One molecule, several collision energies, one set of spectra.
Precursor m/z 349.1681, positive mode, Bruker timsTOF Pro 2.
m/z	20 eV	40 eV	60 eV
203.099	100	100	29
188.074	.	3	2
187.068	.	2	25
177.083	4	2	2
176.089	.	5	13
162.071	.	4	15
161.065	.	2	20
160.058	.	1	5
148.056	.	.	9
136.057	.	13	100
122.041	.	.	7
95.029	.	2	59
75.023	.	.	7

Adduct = [M+H]+
Formula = C17H21FN4O3
Smiles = CCOC(=O)NCC(=O)NC(C)c1cnn(-c2ccc(F)cc2)c1C
